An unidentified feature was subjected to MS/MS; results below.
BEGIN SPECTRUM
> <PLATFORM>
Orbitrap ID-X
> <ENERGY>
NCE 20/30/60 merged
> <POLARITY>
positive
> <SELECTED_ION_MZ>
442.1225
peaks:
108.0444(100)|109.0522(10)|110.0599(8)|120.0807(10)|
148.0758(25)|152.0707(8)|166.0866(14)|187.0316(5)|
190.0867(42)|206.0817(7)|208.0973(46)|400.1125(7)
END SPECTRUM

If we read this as [M+H]+, the neutral should be 442.1225 - 1.0073 = 441.1152 Da.
133 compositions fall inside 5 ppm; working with C19H18F3N3O6 (+1.0 ppm; RDBE 11).
Fragment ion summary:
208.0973 C11H14NO3+, loss of C8H5F3N2O3
190.0867 C11H12NO2+, loss of C8H7F3N2O4
166.0866 C9H12NO2+, loss of C10H7F3N2O4
152.0707 C8H10NO2+, loss of C11H9F3N2O4
148.0758 C9H10NO+, loss of C10H9F3N2O5
120.0807 C8H10N+, loss of C11H9F3N2O6
110.0599 C6H8NO+, loss of C13H11F3N2O5
109.0522 C6H7NO+, loss of C13H12F3N2O5
108.0444 C6H6NO+, loss of C13H13F3N2O5
Conclusion: Andarine, C19H18F3N3O6, CC(=O)Nc1ccc(OCC(C)(O)C(=O)Nc2ccc([N+](=O)[O-])c(C(F)(F)F)c2)cc1.
Chemical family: Benzene and substituted derivatives / Anilides
